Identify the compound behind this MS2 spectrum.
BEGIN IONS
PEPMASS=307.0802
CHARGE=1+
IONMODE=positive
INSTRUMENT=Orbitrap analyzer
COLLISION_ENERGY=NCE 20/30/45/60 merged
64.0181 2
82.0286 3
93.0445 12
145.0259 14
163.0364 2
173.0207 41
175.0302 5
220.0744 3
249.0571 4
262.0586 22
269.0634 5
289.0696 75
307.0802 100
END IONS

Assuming [M+H]+, what neutral mass results? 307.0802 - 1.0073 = 306.0729 Da.
33 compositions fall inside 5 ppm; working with C14H9F3N4O (+0.3 ppm; RDBE 11).
Interpretation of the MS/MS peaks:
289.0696 C14H8F3N4+, loss of water (H2O)
269.0634 C14H7F2N4+, loss of FH3O
249.0571 C14H6FN4+, loss of F2H4O
173.0207 C8H4F3O+, loss of C6H6N4
145.0259 C7H4F3+, loss of C7H6N4O
Which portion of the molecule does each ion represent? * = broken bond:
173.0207 *C(=O)c1cccc(C(F)(F)F)c1
145.0259 *c1cccc(C(F)(F)F)c1
Answer: N-{[1,2,4]TRIAZOLO[4,3-A]PYRIDIN-8-YL}-3-(TRIFLUOROMETHYL)BENZAMIDE; C14H9F3N4O; O=C(Nc1cccn2cnnc12)c1cccc(C(F)(F)F)c1
